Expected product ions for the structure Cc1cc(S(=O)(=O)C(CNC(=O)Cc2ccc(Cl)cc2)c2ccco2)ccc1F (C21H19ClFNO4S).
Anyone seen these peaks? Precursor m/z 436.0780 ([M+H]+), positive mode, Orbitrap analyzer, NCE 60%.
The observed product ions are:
mz & Abund & assignment \\
110.0595 & 100 & C6H8NO+ \\
125.0147 & 49 & C7H6Cl+ \\
82.0647 & 28 & C5H8N+ \\
67.0538 & 23 & C5H7+ \\
83.0487 & 8 & C5H7O+ \\
44.0129 & 3 & CH2NO+ \\
68.0490 & 2 &  \\
